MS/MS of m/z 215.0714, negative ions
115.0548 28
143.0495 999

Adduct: [M-H]-
Candidate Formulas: C13H12O3 (+0.1 ppm), C11H14F2S (+1.2 ppm), C5H14ClFN4O2 (-1.2 ppm), C6H12N6OS (-3.0 ppm), C8H13ClN4O (+4.1 ppm); 7 CHNOPSFCl formulas within 5 ppm
Formula: C13H12O3
Fragments: 143.0495 C10H7O-
Rdbe: 8
Groups: carboxylic acid, benzene ring
Smiles: CC(Oc1cccc2ccccc12)C(=O)O
Instrument: Orbitrap ID-X
Collision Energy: 60% (normalized)
